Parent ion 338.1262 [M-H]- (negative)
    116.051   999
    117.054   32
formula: C17H17N5O3
precursor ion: C17H16N5O3-
smiles: O=C(OC)c1cc(C(=O)Nc2cnn(CC)c2)n(-c2ccccc2)n1
instrument: Bruker timsTOF Pro 2
collision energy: 60 eV
ccs: 199.4
